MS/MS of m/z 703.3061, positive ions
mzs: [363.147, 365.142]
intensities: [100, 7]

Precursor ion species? [2M+Na]+. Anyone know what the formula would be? C15H24N4O3S. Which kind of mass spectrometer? Bruker timsTOF Pro 2. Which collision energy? 60 eV. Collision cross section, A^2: 255.9.
